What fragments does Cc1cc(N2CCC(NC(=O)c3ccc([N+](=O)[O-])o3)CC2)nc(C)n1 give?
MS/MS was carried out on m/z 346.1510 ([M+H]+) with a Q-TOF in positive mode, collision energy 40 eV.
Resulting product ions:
MZ | 107.060 | 108.068 | 123.079 | 124.087 | 136.087 | 147.092 | 148.087 | 149.095 | 150.103 | 162.103 | 176.118 | 177.116 | 188.118 | 189.126 | 190.134 | 203.129 | 205.145 | 233.140 | 300.159 | 346.152
intensity | 4 | 9 | 4 | 9 | 90 | 4 | 7 | 10 | 14 | 17 | 5 | 4 | 5 | 8 | 100 | 8 | 41 | 12 | 3 | 85
CCS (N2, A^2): 180.9
